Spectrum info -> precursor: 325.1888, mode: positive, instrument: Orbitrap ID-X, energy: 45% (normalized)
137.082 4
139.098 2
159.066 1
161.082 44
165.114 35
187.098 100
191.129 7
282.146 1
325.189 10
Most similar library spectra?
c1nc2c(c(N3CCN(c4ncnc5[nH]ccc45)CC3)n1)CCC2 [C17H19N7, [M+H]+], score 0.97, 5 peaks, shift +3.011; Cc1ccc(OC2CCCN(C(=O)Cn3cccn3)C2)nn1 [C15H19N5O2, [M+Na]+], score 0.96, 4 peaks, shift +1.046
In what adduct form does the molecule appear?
[M+H]+
Formulas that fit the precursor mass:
C14H29ClN2O4 (-0.2 ppm), C18H23F3N2 (+0.6 ppm), C16H20N8 (+1.3 ppm), C12H28N4O4S (-4.9 ppm); 12 CHNOPSFCl formulas within 5 ppm
Neutral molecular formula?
C16H20N8
Key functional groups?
piperazine, pyrazole, pyrimidine
Annotation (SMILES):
CCNc1nccc(N2CCN(c3nccn4nccc34)CC2)n1
What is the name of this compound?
N-ethyl-4-(4-{pyrazolo[1,5-a]pyrazin-4-yl}piperazin-1-yl)pyrimidin-2-amine
